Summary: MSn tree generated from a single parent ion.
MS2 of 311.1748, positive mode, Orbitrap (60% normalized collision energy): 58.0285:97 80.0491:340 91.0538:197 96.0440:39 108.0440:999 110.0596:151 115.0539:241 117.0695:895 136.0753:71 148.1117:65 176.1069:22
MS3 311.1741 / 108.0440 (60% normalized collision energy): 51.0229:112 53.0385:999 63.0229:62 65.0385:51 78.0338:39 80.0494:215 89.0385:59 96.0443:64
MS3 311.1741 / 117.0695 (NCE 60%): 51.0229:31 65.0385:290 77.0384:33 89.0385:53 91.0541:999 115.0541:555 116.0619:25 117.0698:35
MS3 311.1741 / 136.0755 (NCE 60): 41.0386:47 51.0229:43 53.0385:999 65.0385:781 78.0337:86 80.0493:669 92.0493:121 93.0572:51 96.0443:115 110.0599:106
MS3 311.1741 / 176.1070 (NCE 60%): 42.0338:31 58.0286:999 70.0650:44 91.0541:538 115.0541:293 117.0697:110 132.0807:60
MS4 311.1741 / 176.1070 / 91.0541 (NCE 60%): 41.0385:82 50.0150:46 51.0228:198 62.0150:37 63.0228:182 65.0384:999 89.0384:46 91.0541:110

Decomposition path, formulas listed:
C19H23N2O2+, minus C13H17NO gives C6H6NO+
C19H23N2O2+, minus C10H14N2O2 gives C9H9+
C19H23N2O2+, minus C11H13NO gives C8H10NO+
C19H23N2O2+, minus C8H9NO gives C11H14NO+, minus C4H7NO gives C7H7+
ADDUCT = [M+H]+
FORMULA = C19H22N2O2
SMILES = CCOc1ncccc1CN(C)C(=O)C1(c2ccccc2)CC1
NAME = N-[(2-ETHOXYPYRIDIN-3-YL)METHYL]-N-METHYL-1-PHENYLCYCLOPROPANE-1-CARBOXAMIDE
